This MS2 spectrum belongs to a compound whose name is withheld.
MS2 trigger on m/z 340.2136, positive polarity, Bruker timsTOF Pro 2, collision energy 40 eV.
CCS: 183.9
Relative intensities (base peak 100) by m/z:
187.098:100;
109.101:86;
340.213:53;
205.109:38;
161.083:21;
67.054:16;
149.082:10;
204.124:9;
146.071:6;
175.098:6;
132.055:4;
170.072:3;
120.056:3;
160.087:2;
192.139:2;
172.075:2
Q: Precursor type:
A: [M+H]+
Q: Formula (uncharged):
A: C19H25N5O
Q: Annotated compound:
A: 2-methyl-N-(1-{2-methylpyrazolo[1,5-a]pyrazin-4-yl}azetidin-3-yl)bicyclo[2.2.1]heptane-2-carboxamide
Q: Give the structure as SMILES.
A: Cc1cc2c(N3CC(NC(=O)C4(C)CC5CCC4C5)C3)nccn2n1
